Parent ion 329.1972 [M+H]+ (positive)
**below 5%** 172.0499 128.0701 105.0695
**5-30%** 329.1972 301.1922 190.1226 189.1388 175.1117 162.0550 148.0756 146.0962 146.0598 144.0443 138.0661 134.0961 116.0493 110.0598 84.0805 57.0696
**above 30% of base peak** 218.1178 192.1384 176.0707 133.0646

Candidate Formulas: C18H24N4O2 (0.0 ppm), C11H24N10S (-2.1 ppm), C17H28O6 (+4.1 ppm); 16 CHNOPSFCl formulas within 5 ppm
Formula: C18H24N4O2
Precursor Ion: C18H25N4O2+
Smiles: c12cc(OCCC)ccc1CN(C(=O)Cc1cn(CC)nn1)CC2
Instrument: Orbitrap ID-X
Collision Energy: NCE 30%
